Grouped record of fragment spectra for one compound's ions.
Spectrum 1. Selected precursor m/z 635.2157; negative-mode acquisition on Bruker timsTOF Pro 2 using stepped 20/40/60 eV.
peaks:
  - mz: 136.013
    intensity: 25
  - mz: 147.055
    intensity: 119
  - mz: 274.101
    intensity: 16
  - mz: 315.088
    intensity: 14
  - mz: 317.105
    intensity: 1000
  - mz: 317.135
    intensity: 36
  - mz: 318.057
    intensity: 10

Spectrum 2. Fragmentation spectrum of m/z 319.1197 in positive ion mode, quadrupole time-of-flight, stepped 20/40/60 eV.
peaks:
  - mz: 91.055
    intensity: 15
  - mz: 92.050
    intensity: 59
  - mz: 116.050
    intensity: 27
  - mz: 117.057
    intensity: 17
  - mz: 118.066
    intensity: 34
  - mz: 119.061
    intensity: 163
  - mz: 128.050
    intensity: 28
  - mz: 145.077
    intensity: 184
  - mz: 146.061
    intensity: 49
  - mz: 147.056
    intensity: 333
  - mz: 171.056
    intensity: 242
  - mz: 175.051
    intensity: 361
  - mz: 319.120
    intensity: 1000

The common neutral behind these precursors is 318.1115 from 635.2157 as [2M-H]-; 318.1124 from 319.1197 as [M+H]+.
{"formula": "C18H14N4O2", "fragments": "from the [M+H]+ precursor, 175.051 C9H7N2O2+, 171.056 C10H7N2O+, 147.056 C8H7N2O+, 145.077 C9H9N2+, 119.061 C7H7N2+", "smiles": "Cn1c(=O)[nH]c2ccc(C(=O)Nc3cnc4ccccc4c3)cc21"}
